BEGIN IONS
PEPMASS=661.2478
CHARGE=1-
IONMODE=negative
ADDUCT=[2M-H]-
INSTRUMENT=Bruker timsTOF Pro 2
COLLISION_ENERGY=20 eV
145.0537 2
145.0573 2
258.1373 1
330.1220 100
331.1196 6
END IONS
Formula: C15H17N5O4
Smiles: c1(C(=O)N(CC(=O)O)C2CCOCC2)ccc(-n2cnnn2)cc1
